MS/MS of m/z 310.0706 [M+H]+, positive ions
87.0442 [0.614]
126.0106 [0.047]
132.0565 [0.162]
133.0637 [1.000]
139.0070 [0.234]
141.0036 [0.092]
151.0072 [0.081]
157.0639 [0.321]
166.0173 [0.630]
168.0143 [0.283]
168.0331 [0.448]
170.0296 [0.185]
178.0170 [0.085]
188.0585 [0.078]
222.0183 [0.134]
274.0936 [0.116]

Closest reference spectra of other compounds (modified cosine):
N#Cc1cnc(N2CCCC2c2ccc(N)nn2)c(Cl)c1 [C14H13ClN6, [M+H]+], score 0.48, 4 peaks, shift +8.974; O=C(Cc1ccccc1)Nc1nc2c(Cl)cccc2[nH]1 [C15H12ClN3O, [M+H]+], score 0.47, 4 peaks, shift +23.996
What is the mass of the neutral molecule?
309.0629
Elemental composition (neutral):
C12H12ClN5O3
Please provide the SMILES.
O=C(Nc1cc(-n2cnnn2)ccc1Cl)C1COCCO1
Instrument:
Bruker timsTOF Pro 2
CE:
40 eV
Collision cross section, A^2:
176.5
